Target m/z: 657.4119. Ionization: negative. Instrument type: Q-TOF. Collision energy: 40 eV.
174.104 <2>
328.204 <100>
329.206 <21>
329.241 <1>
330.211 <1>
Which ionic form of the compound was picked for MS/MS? [2M-H]-. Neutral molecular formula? C19H27N3O2. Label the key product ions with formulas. 328.204 C19H26N3O2-. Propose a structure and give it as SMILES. CCC(NC(=O)CCCC1CCOCC1)c1nc2ccccc2[nH]1.
